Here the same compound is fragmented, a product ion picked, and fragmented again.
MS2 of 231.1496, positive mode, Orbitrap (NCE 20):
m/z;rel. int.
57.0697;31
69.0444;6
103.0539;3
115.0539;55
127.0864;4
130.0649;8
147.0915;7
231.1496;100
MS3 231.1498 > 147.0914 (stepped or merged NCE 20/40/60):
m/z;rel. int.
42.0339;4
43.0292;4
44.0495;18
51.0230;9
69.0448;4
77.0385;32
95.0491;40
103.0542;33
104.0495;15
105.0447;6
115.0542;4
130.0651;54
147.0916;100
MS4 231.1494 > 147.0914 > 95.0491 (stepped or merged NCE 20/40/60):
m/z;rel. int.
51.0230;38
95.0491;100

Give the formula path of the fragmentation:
C14H19N2O+ -(C5H8O)-> C9H11N2+
ADDUCT: [M+H]+
FORMULA: C14H18N2O
SMILES: N1(C(=O)C(C)(C)C)N=CCC1c1ccccc1
